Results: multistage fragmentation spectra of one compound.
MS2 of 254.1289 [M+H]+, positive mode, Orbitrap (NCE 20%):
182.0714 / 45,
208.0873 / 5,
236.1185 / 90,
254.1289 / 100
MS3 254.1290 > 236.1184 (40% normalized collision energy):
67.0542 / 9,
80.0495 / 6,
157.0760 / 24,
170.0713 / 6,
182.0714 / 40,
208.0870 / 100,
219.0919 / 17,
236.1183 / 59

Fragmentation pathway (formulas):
C15H16N3O+ -(H2O)-> C15H14N3+
{"formula": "C15H15N3O", "smiles": "N1(c2nc3ccccc3cc2C#N)CCC(O)CC1"}
